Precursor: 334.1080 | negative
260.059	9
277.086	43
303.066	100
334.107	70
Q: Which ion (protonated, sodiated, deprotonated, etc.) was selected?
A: [M-H]-
Q: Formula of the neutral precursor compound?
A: C15H18ClN5O2
Q: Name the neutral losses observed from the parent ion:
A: CH5N (methylamine) to 303.066
Q: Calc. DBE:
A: 9
Q: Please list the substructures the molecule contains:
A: amide, urea, benzene ring, piperidine, pyrazole, aryl chloride
Q: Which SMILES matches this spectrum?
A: CNC(=O)NC1CCN(C(=O)c2n[nH]c3ccc(Cl)cc23)CC1
Q: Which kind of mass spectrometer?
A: Bruker timsTOF Pro 2
Q: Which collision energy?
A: 20 eV
Q: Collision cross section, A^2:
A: 177.4
